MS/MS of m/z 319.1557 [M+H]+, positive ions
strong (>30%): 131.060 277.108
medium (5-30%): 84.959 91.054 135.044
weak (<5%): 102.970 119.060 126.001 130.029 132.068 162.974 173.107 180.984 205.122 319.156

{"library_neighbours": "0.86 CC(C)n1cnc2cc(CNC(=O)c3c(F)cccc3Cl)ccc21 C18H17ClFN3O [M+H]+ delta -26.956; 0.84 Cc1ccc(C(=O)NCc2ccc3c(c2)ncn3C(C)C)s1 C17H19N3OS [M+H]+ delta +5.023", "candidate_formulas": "C19H18N4O (+1.1 ppm), C15H23FO6 (+1.8 ppm), C9H16F2N10O (+2.4 ppm), C16H19FN4O2 (-2.5 ppm), C11H22N6O3S (+3.2 ppm); 20 CHNOPSFCl formulas within 5 ppm", "formula": "C19H18N4O", "smiles": "c1cc(C(=O)NCc2ccc3c(c2)ncn3C(C)C)ccc1C#N", "name": "4-CYANO-N-{[1-(PROPAN-2-YL)-1H-1,3-BENZODIAZOL-5-YL]METHYL}BENZAMIDE", "instrument": "Orbitrap ID-X", "collision_energy": "45% (normalized)"}
